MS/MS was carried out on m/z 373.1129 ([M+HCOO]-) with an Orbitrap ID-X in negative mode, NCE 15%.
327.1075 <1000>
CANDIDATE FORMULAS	C14H15F3N4O2 (0.0 ppm), C10H25N4O2PS2 (-2.9 ppm), C11H16F4N4O3 (-3.5 ppm); 32 CHNOPSFCl formulas within 5 ppm
FORMULA	C14H15F3N4O2
FRAGMENTS	327.1075 C14H14F3N4O2-
RDBE	8
GROUPS	amide; benzene ring; trifluoromethyl
SMILES	CC(C)(C(=O)NCc1n[nH]c(=O)[nH]1)c1cccc(C(F)(F)F)c1
